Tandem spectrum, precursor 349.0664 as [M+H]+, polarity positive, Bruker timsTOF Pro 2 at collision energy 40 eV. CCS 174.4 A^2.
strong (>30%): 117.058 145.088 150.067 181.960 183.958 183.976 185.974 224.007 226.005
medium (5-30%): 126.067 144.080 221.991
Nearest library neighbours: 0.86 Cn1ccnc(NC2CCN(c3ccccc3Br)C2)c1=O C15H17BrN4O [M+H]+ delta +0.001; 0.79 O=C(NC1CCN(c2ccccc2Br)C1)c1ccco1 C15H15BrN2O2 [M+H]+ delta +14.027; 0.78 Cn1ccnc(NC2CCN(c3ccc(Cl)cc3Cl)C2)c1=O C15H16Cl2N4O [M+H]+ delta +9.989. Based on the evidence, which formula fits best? C15H17BrN4O. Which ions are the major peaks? 224.007 C10H11BrN+; 183.976 C7H7BrN+; 181.960 C7H5BrN+; 150.067 C7H8N3O+; 117.058 C8H7N+. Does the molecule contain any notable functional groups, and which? aniline nitrogen, benzene ring, pyrrolidine, aryl bromide. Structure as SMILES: C1CC(Nc2nccn(C)c2=O)CN1c1ccc(Br)cc1.
